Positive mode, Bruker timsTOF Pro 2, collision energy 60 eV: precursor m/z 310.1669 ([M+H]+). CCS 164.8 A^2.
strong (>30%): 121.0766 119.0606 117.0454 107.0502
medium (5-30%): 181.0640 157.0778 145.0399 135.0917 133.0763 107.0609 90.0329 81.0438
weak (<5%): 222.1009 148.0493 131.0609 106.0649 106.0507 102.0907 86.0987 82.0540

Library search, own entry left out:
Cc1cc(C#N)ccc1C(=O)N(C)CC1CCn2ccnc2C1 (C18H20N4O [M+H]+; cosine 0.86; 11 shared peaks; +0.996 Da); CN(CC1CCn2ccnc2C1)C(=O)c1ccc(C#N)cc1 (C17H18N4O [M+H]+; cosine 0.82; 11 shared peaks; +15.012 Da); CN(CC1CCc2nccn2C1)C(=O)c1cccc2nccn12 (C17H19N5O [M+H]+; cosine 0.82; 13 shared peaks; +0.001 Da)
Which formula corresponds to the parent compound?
C17H19N5O
Exercise: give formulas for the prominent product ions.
135.0917 C8H11N2+; 121.0766 C7H9N2+; 119.0606 C7H7N2+; 117.0454 C7H5N2+; 107.0502 C7H7O+
SMILES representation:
CN(CC1CCn2ccnc2C1)C(=O)c1cccc2nccn12
